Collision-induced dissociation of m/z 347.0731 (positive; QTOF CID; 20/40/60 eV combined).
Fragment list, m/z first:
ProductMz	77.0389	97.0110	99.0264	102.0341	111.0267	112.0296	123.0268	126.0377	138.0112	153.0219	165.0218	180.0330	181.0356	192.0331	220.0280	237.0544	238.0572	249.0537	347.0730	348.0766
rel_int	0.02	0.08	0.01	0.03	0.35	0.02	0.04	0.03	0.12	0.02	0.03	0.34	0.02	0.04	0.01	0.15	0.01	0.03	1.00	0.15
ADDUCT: [M+H]+
FORMULA: C16H15ClN4OS
SMILES: O=C(Cn1ncnc1-c1ccccc1Cl)NCCc1cccs1
